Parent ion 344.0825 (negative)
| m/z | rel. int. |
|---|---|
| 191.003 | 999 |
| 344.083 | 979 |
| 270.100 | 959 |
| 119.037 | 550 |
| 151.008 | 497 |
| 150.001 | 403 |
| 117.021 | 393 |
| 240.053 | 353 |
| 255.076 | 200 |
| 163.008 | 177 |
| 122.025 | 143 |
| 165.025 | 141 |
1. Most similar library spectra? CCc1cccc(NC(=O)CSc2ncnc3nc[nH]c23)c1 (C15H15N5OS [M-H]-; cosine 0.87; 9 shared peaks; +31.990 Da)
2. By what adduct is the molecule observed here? [M-H]-
3. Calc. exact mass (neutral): 345.0896
4. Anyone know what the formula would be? C15H15N5O3S
5. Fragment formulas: 191.003 C7H3N4OS-, 151.008 C5H3N4S-, 119.037 C5H3N4-
6. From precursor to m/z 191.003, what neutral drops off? C8H11NO2
7. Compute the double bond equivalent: 11
8. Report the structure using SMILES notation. COc1ccc(NC(=O)CSc2ncnc3[nH]cnc23)cc1OC
9. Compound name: N-(3,4-dimethoxyphenyl)-2-(9H-purin-6-ylsulfanyl)acetamide
10. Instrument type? Bruker timsTOF Pro 2
11. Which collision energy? stepped 20/40/60 eV
12. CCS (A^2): 179.5
